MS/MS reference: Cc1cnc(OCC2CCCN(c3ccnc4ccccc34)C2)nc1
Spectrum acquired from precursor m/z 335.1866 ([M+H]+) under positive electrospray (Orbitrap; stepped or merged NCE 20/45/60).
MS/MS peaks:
| m/z (Th) | intensity | Annotation |
| --- | --- | --- |
| 335.186 | 100 | C20H23N4O+ |
| 225.139 | 32 | C15H17N2+ |
| 223.123 | 6 | C15H15N2+ |
| 209.107 | 5 | C14H13N2+ |
| 183.092 | 3 | C12H11N2+ |
| 171.092 | 46 | C11H11N2+ |
| 170.084 | 5 | C11H10N2+ |
| 169.076 | 7 | C11H9N2+ |
| 157.076 | 10 | C10H9N2+ |
| 156.068 | 4 | C10H8N2+ |
| 135.044 | 3 |  |
| 130.065 | 4 | C9H8N+ |
